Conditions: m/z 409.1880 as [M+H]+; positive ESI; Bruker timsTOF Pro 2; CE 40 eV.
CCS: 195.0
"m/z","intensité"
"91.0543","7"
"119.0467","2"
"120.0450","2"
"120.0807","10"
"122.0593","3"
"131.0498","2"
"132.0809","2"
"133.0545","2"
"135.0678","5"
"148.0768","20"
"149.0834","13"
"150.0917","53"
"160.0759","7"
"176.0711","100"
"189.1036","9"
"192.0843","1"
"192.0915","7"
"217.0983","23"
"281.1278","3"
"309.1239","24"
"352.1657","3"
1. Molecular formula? C22H24N4O4
2. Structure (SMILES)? c1cc(CNC(=O)c2ccc3c(c2)N(C)CCO3)ccc1C(=O)N1CCNC(=O)C1
